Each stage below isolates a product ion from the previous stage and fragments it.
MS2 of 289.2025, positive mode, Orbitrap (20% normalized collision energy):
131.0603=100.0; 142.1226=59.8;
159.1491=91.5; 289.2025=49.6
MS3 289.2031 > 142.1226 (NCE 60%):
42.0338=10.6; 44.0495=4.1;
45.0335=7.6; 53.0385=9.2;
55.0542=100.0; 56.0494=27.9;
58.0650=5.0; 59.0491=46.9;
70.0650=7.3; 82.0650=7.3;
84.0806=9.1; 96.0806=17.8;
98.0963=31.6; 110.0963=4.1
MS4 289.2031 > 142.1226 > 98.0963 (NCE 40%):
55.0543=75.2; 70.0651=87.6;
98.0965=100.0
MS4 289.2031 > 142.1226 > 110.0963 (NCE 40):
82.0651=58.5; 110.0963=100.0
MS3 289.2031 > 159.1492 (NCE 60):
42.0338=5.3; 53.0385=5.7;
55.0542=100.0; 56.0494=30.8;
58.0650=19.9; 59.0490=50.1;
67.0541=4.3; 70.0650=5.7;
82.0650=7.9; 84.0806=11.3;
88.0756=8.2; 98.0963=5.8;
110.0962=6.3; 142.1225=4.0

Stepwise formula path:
C16H25N4O+ -(C8H9N3)-> C8H16NO+ -(C2H4O)-> C6H12N+
C16H25N4O+ -(C8H9N3)-> C8H16NO+ -(CH4O)-> C7H12N+
C16H25N4O+ -(C8H6N2)-> C8H19N2O+
1. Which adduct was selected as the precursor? [M+H]+
2. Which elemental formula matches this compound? C16H24N4O
3. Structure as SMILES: COCCN1CCC(NCc2ccc3nc[nH]c3c2)CC1
